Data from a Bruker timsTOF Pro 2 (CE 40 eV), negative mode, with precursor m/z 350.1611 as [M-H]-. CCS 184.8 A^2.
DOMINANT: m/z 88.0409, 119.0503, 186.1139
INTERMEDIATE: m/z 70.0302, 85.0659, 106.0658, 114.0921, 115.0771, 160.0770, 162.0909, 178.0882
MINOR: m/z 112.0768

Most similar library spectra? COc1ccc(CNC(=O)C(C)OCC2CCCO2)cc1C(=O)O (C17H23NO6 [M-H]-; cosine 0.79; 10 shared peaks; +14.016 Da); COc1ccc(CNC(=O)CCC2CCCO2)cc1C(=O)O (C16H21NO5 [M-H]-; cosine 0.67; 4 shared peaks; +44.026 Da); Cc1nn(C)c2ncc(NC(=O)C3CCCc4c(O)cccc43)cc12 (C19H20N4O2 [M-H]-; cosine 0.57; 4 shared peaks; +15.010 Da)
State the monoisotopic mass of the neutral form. 351.1682
Possible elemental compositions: C14H21F4N5O (+0.4 ppm), C18H25NO6 (+0.5 ppm), C12H26FN7S2 (+2.5 ppm), C18H26ClN3O2 (-8.5 ppm); 40 CHNOPSFCl formulas within 10 ppm
Predicted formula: C18H25NO6
Anyone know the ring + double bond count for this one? 7
Candidate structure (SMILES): C1(COC(C)C(=O)NCc2ccc(OC)c(C(=O)O)c2)CCCCO1
